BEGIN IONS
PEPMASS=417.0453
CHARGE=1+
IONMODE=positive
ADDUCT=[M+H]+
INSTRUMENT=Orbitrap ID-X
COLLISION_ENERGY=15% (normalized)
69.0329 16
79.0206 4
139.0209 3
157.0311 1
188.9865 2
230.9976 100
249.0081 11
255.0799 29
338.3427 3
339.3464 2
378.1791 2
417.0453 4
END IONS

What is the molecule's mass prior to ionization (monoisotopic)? 416.0364. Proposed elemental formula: C17H18Cl2N2O4S. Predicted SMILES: Cc1ccc(S(=O)(=O)NNC(=O)CCCOc2ccc(Cl)cc2Cl)cc1.
